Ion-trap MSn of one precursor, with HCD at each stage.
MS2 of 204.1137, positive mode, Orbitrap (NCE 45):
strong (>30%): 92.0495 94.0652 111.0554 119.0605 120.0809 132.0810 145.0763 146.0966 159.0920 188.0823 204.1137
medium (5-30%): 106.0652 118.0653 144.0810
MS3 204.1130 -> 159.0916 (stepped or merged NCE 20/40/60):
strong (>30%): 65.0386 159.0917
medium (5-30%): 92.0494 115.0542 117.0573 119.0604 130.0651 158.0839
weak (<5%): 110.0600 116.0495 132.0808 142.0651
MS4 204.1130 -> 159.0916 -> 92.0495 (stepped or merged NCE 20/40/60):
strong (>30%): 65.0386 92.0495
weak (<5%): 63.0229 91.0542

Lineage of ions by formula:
C11H14N3O+ -(CH3NO)-> C10H11N2+ -(C4H5N)-> C6H6N+
Ionization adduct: [M+H]+. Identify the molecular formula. C11H13N3O. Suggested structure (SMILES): CC1CC(=O)NN=C1c1ccc(N)cc1.
